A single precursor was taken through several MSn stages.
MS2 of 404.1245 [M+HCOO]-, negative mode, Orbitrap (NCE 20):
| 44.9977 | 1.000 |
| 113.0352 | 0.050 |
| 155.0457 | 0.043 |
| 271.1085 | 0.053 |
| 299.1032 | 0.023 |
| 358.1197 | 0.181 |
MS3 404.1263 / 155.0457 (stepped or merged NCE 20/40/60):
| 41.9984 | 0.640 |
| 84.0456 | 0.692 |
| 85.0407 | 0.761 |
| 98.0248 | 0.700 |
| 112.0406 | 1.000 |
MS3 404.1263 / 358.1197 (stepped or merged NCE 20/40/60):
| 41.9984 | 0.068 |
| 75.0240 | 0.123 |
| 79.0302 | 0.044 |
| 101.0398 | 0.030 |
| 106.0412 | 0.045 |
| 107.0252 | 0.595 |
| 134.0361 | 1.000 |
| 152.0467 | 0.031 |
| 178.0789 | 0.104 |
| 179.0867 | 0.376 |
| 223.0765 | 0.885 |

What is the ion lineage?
C22H18N3O5-, minus CH2O2 gives C21H16N3O3-
Formula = C21H17N3O3
Smiles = O=C(NCc1ncccn1)c1ccc2c(c1)CC(c1ccccc1)OC2=O
